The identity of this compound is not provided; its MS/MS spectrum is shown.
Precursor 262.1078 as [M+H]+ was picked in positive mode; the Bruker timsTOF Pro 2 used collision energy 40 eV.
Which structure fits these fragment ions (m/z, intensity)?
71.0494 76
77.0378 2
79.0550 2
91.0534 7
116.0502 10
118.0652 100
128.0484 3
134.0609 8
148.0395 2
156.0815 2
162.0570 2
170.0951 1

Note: [M+H]+ assumed; M = 262.1078 - 1.0073 = 261.1005 Da.
Considering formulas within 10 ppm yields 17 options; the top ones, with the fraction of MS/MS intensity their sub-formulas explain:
C14H15NO4 +1.6 ppm, 96%
C8H16N5O3P +5.5 ppm, 92%
C7H12FN7O3 +7.5 ppm, 96%
C12H12FN5O -7.9 ppm, 93%
Fragment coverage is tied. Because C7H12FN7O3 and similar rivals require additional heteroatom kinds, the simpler C14H15NO4 is chosen (+1.6 ppm; RDBE 8).
Formulas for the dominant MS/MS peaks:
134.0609 C8H8NO+, loss of C6H8O3
128.0484 C9H6N+, loss of C5H10O4
118.0652 C8H8N+, loss of C6H8O4
116.0502 C8H6N+, loss of C6H10O4
91.0534 C7H7+, loss of C7H9NO4; benzyl/tropylium
71.0494 C4H7O+, loss of C10H9NO3
Q: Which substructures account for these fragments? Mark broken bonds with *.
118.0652 *C1CN(*)c2ccccc21
116.0502 *C1CN(*)c2ccccc21
71.0494 *C1CCCO1
Compound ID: 1-(oxolane-2-carbonyl)-2,3-dihydro-1H-indole-3-carboxylic acid; molecular formula C14H15NO4; SMILES O=C(O)C1CN(C(=O)C2CCCO2)c2ccccc21
